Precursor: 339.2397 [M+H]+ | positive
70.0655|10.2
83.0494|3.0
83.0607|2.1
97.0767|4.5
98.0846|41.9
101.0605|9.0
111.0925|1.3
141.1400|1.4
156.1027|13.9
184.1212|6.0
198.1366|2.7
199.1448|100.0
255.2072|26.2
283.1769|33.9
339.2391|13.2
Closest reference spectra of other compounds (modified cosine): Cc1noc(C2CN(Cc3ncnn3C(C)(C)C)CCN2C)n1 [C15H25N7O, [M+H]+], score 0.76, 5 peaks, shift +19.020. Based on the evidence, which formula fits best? C17H30N4O3. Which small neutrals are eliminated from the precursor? C4H8 (butene) to 283.1769. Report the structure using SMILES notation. CC(C)(C)OC(=O)CCCCN1CCN(C)C(c2nc(C)no2)C1. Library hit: tert-butyl 5-[4-methyl-3-(3-methyl-1,2,4-oxadiazol-5-yl)piperazin-1-yl]pentanoate. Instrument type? Bruker timsTOF Pro 2. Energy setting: stepped 20/40/60 eV. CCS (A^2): 179.0.
